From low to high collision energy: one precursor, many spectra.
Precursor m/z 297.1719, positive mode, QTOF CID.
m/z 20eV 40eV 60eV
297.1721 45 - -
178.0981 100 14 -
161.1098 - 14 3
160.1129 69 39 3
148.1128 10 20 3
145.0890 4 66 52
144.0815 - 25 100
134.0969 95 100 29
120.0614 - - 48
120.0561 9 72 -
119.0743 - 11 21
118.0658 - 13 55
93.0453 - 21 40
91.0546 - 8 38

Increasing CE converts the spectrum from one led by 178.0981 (C9H12N3O+) to one led by 144.0815 (C10H10N+).
{"adduct": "[M+H]+", "fragments": "178.0981 C9H12N3O+, 161.1098 C10H13N2+, 160.1129 C11H14N+, 148.1128 C10H14N+, 145.0890 C10H11N+, 144.0815 C10H10N+, 134.0969 C9H12N+, 120.0561 C6H6N3+", "formula": "C17H20N4O", "smiles": "Cc1cnc(C(=O)N2Cc3ccccc3N(C)CC2C)cn1"}
